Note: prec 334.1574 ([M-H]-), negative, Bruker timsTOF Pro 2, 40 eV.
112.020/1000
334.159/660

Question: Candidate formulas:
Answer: C9H24ClF2N7O2 (-0.4 ppm), C17H22FN3O3 (+0.5 ppm), C13H21N9S (+1.8 ppm), C13H18FN9O (+8.5 ppm); 35 CHNOPSFCl formulas within 10 ppm
Question: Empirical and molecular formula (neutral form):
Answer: C17H22FN3O3
Question: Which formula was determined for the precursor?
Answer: C17H21FN3O3-
Question: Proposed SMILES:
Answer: O=C(NC1CCC(C(=O)N2CCCCC2)C1)c1cc(F)cnc1O
